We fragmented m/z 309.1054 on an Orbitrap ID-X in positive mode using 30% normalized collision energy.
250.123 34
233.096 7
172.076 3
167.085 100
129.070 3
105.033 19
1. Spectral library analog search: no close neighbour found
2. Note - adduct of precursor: [M+H]+
3. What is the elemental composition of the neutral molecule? C18H16N2OS
4. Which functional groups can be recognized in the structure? ketone; benzene ring
5. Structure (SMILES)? c1cccc(C(=O)C2=C(C)NC(=S)NC2c2ccccc2)c1
6. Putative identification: 4-Methyl-5-benzoyl-6-phenyl-3,6-dihydropyrimidine-2(1H)-thione
